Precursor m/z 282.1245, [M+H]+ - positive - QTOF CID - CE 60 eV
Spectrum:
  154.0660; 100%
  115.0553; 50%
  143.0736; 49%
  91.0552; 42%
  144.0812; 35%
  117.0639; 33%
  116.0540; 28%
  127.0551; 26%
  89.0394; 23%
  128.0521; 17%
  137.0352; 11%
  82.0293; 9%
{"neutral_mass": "281.1164", "precursor_ion": "C16H16N3O2+", "fragments": "154.0660 C11H8N+; 144.0812 C10H10N+; 143.0736 C10H9N+; 127.0551 C10H7+; 115.0553 C9H7+", "formula": "C16H15N3O2", "rdbe": "11", "groups": "amide, phenol, benzene ring, pyridine, indole", "smiles": "CCn1c(C(=O)Nc2cnccc2O)cc2ccccc21", "name": "1-ethyl-N-(4-hydroxypyridin-3-yl)-1H-indole-2-carboxamide"}
